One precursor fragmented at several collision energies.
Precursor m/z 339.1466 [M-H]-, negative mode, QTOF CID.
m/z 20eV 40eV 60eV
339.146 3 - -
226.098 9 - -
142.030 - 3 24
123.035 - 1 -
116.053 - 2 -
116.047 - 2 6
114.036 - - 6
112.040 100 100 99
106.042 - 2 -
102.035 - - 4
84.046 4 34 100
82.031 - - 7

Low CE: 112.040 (C5H6NO2-) most intense. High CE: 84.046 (C4H6NO-) most intense.
Determine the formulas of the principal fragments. 142.030 C9H4NO-, 112.040 C5H6NO2-, 84.046 C4H6NO-
Molecular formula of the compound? C18H20N4O3
Connectivity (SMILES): CNC(=O)C1CC(=O)N(C2CN(C(=O)Cc3cccc(C#N)c3)C2)C1
